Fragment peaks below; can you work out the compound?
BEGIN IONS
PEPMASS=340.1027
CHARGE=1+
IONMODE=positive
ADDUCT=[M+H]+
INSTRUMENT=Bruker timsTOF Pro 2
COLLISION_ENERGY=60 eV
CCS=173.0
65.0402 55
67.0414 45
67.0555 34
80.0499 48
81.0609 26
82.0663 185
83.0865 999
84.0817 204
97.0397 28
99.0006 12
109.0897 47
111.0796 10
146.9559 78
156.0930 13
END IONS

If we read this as [M+H]+, the neutral should be 340.1027 - 1.0073 = 339.0954 Da.
Elemental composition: C15H22BrN3O, +2.4 ppm, RDBE 6.
Fragment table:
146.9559 C3H4BrN2+, loss of C12H19NO
84.0817 C5H10N+, loss of C10H13BrN2O; tetrahydropyridinium (piperidine type)
83.0865 C6H11+, loss of C9H12BrN3O
82.0663 C5H8N+, loss of C10H15BrN2O
65.0402 C5H5+, loss of C10H18BrN3O
For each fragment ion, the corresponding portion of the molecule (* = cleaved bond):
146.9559 *n1cc(Br)cn1
84.0817 *C1CCN(*)CC1
83.0865 *C(C)(C=C)CC
82.0663 *C1CCN(*)CC1
ID: C1CC(n2cc(Br)cn2)CCN1C(=O)C(C)(C=C)CC  FORMULA: C15H22BrN3O
Remember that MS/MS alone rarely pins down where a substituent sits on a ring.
